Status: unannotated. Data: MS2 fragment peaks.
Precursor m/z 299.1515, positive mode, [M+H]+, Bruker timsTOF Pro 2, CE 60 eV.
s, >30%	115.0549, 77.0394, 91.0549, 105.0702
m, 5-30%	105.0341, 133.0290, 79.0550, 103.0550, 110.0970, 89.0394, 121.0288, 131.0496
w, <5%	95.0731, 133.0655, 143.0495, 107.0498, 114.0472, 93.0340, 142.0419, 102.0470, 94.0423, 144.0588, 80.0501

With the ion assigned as [M+H]+, the free molecule has mass 299.1515 - 1.0073 = 298.1442.
A 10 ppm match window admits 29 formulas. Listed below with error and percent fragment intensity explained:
C13H19FN4O3 +0.4 ppm, 99%
C14H23N2O3P -1.4 ppm, 99%
C16H18N4O2 +4.2 ppm, 100%
C11H19ClN8 +7.1 ppm, 100%
C13H22N4O2S -7.1 ppm, 99%
The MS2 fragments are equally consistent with C16H18N4O2 and with C11H19ClN8; C16H18N4O2 is the formula (+4.2 ppm, RDBE 10).
Fragment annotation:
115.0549 C9H7+, loss of C7H12N4O2
105.0702 C8H9+, loss of C8H10N4O2
105.0341 C7H5O+, loss of C9H14N4O; benzoyl
91.0549 C7H7+, loss of C9H12N4O2
77.0394 C6H5+, loss of C10H14N4O2; phenyl
Best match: O=C(c1ccccc1OC1CC1)N1CCC(n2cncn2)C1 [C16H18N4O2]
